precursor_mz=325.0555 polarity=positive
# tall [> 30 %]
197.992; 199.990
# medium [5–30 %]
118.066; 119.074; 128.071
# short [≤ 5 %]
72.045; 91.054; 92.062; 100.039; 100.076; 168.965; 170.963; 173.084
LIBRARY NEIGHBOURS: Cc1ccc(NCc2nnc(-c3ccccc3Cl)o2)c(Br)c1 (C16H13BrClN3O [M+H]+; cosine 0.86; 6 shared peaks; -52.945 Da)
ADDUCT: [M+H]+
FORMULA: C14H17BrN2O2
FRAGMENTS: 197.992 C8H9BrN+; 128.071 C6H10NO2+; 119.074 C8H9N+; 118.066 C8H8N+
GROUPS: amide, lactam, benzene ring, aryl bromide
SMILES: CCNC(=O)C1CC(=O)N(c2ccc(Br)c(C)c2)C1
INSTRUMENT: Bruker timsTOF Pro 2
COLLISION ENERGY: 40 eV
CCS: 169.9
